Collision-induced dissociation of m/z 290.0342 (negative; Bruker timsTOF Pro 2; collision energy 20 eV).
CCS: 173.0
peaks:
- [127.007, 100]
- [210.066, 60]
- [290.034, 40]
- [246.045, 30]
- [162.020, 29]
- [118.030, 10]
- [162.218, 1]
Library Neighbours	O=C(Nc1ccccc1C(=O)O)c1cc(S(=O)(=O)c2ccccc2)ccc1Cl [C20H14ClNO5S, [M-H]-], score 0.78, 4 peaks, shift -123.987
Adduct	[M-H]-
Formula	C13H10ClN3O3
Rdbe	10
Smiles	Cc1ncc(Cl)c(C(=O)Nc2cccc(C(=O)O)c2)n1
